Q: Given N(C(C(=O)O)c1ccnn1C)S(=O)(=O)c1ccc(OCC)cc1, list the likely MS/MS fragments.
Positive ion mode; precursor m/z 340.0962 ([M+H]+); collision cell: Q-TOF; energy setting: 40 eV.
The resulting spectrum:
96.0564   100 = C4H6N3+
111.0793   21
110.0723   11 = C5H8N3+
83.0600   6 = C4H7N2+
95.0620   4 = C5H7N2+
68.0504   3
Collision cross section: 181.6
